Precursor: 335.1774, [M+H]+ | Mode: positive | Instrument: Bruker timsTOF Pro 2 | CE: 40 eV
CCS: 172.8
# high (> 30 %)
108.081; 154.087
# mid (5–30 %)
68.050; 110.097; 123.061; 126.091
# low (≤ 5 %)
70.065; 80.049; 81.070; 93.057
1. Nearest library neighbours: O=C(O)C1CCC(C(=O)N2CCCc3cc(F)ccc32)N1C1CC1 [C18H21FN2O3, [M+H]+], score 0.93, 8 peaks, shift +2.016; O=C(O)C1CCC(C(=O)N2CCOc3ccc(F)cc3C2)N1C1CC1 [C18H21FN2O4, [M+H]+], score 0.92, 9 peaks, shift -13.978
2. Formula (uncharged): C18H23FN2O3
3. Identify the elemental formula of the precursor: C18H24FN2O3+
4. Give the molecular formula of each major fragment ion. 126.091 C7H12NO+; 123.061 C8H8F+; 110.097 C7H12N+; 108.081 C7H10N+; 68.050 C4H6N+
5. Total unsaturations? 8
6. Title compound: 1-cyclopropyl-5-{[2-(4-fluorophenyl)ethyl](methyl)carbamoyl}pyrrolidine-2-carboxylic acid
7. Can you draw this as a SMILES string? CN(CCc1ccc(F)cc1)C(=O)C1CCC(C(=O)O)N1C1CC1
